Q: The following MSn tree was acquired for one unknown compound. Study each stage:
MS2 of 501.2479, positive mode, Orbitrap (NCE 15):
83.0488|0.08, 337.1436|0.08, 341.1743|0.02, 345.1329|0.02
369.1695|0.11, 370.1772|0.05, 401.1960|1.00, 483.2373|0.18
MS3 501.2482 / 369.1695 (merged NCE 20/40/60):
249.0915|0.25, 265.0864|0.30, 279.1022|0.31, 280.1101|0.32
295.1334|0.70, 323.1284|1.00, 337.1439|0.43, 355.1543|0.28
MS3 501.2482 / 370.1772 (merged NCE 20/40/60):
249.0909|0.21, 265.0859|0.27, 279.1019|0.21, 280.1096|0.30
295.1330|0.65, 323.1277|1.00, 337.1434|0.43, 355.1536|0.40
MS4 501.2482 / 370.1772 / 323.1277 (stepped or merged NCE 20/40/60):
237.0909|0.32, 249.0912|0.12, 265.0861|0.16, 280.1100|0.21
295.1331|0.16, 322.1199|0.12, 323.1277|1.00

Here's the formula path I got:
C28H37O8+, minus C6H12O3 gives C22H25O5+
C28H37O8+, minus C6H11O3 gives C22H26O5+, minus C2H7O gives C20H19O4+
Question: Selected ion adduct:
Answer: [M+H]+
Question: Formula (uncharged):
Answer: C28H36O8
Question: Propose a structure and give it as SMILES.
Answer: CC=C(C)C(=O)Oc1c(OC)c(OC)cc2c1-c1c(cc(OC)c(OC)c1OC)CC(C)(O)C(C)C2
